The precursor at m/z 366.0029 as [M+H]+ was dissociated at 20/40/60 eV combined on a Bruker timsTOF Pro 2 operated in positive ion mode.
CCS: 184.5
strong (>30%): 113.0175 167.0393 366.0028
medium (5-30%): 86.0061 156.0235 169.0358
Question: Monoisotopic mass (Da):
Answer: 364.9946
Question: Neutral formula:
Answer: C13H12BrN5OS
Question: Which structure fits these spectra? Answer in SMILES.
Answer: n1c(C)cn2nc(NCC(=O)Nc3ccc(Br)cc3)sc12
